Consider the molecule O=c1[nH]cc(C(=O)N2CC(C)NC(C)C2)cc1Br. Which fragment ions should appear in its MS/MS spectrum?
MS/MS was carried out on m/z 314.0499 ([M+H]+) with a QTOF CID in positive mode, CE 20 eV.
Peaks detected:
98.096 3 = C6H12N+
113.107 7 = C6H13N2+
115.124 100 = C6H15N2+
199.935 59 = C6H3BrNO2+
256.993 18 = C9H10BrN2O2+
297.024 10 = C12H14BrN2O2+
314.051 62 = C12H17BrN3O2+
